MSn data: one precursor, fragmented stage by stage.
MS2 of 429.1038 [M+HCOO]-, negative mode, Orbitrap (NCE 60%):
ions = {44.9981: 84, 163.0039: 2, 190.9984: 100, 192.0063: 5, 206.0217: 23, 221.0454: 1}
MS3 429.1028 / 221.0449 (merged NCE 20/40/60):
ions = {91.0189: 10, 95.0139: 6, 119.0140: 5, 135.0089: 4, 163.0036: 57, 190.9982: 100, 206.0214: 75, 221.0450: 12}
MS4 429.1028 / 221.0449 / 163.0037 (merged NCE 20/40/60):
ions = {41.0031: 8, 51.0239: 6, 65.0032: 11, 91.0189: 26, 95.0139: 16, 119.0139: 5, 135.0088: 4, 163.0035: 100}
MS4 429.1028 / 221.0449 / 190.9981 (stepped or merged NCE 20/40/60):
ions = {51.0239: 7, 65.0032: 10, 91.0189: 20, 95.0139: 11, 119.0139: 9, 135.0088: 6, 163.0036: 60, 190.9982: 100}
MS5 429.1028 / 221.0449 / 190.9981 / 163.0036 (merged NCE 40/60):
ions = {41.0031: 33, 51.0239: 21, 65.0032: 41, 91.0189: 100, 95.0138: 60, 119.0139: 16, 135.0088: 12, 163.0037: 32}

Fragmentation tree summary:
C18H21O12-, minus C7H12O7 gives C11H9O5-, minus C3H6O gives C8H3O4-
C18H21O12-, minus C7H12O7 gives C11H9O5-, minus C2H6 gives C9H3O5-, minus CO gives C8H3O4-
Empirical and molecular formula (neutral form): C17H20O10
Classification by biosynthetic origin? Shikimates and Phenylpropanoids > Coumarins > Simple coumarins
Deduced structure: COc1cc2ccc(=O)oc2c(OC2OC(CO)C(O)C(O)C2O)c1OC
What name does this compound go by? 6,7-dimethoxy-8-[(2S,3R,4S,5S,6R)-3,4,5-trihydroxy-6-(hydroxymethyl)oxan-2-yl]oxychromen-2-one
